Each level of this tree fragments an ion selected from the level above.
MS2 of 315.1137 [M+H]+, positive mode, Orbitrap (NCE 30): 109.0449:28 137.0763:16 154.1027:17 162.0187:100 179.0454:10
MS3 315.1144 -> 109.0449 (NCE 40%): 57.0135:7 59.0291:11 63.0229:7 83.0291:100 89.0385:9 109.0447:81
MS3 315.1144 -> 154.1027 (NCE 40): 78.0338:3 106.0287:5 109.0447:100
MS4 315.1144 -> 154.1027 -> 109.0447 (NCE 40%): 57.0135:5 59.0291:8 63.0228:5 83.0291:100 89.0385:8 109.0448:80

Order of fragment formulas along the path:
C17H16FN2O3+ -(C10H10N2O3)-> C7H6F+
C17H16FN2O3+ -(C8H3NO3)-> C9H13FN+ -(C2H7N)-> C7H6F+
FORMULA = C17H15FN2O3
SMILES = CC(CNC(=O)c1cccc2[nH]c(=O)oc12)c1cccc(F)c1
